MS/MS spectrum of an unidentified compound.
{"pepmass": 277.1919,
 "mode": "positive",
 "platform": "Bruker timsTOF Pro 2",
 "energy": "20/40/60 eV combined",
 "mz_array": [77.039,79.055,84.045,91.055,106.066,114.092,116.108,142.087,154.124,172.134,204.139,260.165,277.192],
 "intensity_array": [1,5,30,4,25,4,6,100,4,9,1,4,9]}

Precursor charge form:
[M+H]+
Formula:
C16H24N2O2
Please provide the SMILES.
CC1CN(C(=O)C(C)C(N)c2ccccc2)C(C)CO1
